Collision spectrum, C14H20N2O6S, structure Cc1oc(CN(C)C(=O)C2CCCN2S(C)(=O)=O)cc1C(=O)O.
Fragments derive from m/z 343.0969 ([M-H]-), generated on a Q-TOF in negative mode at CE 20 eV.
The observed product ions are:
| m/z (Th) | INTENSITY [%] | annotation |
| :--- | :--- | :--- |
| 78.985 | 42 | CH3O2S- |
| 137.024 | 13 | C7H5O3- |
| 174.022 | 6 | C6H8NO3S- |
| 205.066 | 12 | C7H13N2O3S- |
| 219.115 | 3 | C12H15N2O2- |
| 221.128 | 31 | C12H17N2O2- |
| 299.107 | 46 | C13H19N2O4S- |
| 343.096 | 100 | C14H19N2O6S- |
